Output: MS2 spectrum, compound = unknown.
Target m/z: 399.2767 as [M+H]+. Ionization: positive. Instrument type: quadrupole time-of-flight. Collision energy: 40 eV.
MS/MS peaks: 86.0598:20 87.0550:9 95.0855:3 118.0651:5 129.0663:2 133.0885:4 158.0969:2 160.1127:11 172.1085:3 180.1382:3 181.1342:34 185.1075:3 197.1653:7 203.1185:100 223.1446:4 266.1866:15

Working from [M+H]+: M = 399.2767 - 1.0073 = 398.2694 Da.
39 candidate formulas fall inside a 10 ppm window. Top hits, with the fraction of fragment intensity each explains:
C23H34N4O2 +3.1 ppm, 100%
C16H31FN10O +7.0 ppm, 95%
C25H35FN2O -9.8 ppm, 89%
Taking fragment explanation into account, C23H34N4O2 ranks highest (+3.1 ppm; RDBE 9).
Assigned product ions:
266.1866 C14H24N3O2+, loss of C9H11N
203.1185 C12H15N2O+, loss of C11H20N2O
197.1653 C11H21N2O+, loss of C12H14N2O
181.1342 C10H17N2O+, loss of C13H18N2O
160.1127 C11H14N+, loss of C12H21N3O2
87.0550 C3H7N2O+, loss of C20H28N2O
86.0598 C4H8NO+, loss of C19H27N3O
Substructures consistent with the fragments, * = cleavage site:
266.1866 *CCNC(=O)N1CCN(C(C)=O)C2(CCCCC2)C1
203.1185 *C(=O)NCCN1c2ccccc2CC1C
197.1653 *N1CCN(C(C)=O)C2(CCCCC2)C1
160.1127 *CCN1c2ccccc2CC1C
Pretty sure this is CC(=O)N1CCN(C(=O)NCCN2c3ccccc3CC2C)CC12CCCCC2 - formula checks out as C23H34N4O2.
Stereochemistry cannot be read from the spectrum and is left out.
